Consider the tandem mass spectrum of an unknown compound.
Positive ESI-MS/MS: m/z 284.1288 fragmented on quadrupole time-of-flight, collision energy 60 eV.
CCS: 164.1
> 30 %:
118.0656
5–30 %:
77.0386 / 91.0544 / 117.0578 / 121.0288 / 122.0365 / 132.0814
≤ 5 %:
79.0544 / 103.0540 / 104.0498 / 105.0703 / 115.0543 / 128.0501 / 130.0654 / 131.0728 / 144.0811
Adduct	[M+H]+
Diagnostic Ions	91.0544 = benzyl/tropylium; 77.0386 = phenyl
Formula	C17H17NO3
Rdbe	10
Smiles	COc1ccccc1OCC(=O)N1CCc2ccccc21
